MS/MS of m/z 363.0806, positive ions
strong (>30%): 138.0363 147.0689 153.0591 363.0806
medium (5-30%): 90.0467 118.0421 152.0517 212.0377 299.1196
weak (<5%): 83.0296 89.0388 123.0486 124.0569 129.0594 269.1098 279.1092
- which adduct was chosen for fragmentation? [M+H]+
- Which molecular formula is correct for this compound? C17H15FN2O4S
- Which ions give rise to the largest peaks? 212.0377 C9H10NO3S+; 152.0517 C8H7FNO+; 138.0363 C7H8NS+; 124.0569 C7H7FN+; 90.0467 C7H6+
- Sum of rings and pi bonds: 11
- Predicted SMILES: c1(F)cccc2c1N(S(=O)(=O)c1ccc3c(c1)C(=O)NCC3)CCO2
- Known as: 7-[(5-fluoro-3,4-dihydro-2H-1,4-benzoxazin-4-yl)sulfonyl]-1,2,3,4-tetrahydroisoquinolin-1-one
- Which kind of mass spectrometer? Bruker timsTOF Pro 2
- CE: stepped 20/40/60 eV
- CCS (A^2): 195.0
